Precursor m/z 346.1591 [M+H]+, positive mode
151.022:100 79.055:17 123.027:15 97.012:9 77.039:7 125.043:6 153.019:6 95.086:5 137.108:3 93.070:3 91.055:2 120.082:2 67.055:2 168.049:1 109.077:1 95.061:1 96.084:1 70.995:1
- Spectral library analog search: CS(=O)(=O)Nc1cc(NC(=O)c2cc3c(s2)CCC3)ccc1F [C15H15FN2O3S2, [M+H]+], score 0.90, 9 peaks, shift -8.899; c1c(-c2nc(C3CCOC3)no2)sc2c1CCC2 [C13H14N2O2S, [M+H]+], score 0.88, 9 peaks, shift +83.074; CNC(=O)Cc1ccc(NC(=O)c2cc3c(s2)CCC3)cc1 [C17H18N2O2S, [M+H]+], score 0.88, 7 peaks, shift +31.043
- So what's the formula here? C18H23N3O2S
- What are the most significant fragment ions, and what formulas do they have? 151.022 C8H7OS+, 137.108 C8H13N2+, 125.043 C7H9S+, 123.027 C7H7S+, 97.012 C5H5S+, 95.086 C7H11+, 93.070 C7H9+
- Annotated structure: Cc1nc(C2(NC(=O)c3cc4c(s3)CCC4)CCCCCC2)no1
- Which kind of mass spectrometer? Bruker timsTOF Pro 2
- Energy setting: 60 eV
- CCS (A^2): 183.9
